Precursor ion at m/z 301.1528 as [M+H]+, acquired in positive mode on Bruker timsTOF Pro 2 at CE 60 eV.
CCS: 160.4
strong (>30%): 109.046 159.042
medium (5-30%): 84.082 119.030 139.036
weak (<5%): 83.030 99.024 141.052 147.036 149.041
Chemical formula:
C15H19F3N2O
Unsaturation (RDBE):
6
Structure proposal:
CNCC1CCN(C(=O)Cc2cccc(C(F)(F)F)c2)C1
What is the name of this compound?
1-{3-[(methylamino)methyl]pyrrolidin-1-yl}-2-[3-(trifluoromethyl)phenyl]ethan-1-one
